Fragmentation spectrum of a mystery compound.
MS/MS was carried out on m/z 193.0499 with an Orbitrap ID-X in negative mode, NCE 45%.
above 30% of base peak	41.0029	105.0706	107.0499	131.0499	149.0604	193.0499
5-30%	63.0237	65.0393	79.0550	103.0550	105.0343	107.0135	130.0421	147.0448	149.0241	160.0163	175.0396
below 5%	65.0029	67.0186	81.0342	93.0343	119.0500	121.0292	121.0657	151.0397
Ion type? [M-H]-
What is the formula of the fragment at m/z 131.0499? C9H7O-
Observed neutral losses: CO2 (carbon dioxide) to 149.0604
Chemical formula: C10H10O4
Rings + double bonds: 6
Q: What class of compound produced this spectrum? Benzoic acids and derivatives
Which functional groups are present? lactone, phenol, benzene ring
Name: 6-Hydroxymellein
Can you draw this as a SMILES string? CC1Cc2cc(O)cc(O)c2C(=O)O1
From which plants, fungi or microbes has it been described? Lachnum papyraceum, Aspergillus terreus
